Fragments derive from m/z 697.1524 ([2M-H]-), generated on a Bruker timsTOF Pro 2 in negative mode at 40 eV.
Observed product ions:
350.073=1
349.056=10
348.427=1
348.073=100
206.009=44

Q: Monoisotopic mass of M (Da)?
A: 349.0796
Q: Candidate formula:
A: C14H17F2NO5S
Q: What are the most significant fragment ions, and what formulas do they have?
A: 206.009 C7H6F2NO2S-
Q: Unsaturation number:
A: 6
Q: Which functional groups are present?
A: carboxylic acid; sulfonamide; benzene ring; aryl fluoride
Q: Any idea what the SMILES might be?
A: Cc1ccc(S(=O)(=O)NCC2(C(=O)O)CCOCC2)c(F)c1F
